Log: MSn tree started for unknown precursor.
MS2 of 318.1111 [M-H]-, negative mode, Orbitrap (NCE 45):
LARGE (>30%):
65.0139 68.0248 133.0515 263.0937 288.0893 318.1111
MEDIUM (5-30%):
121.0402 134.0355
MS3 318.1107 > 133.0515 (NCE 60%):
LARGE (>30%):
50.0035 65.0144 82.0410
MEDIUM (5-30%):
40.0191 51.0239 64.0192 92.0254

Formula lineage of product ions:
C16H12N7O- -(C10H7N3O)-> C6H5N4-
1. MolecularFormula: C16H13N7O
2. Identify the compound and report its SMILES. c1cc(NC(=O)c2ccc(Cn3cncn3)cc2)n2nccc2n1
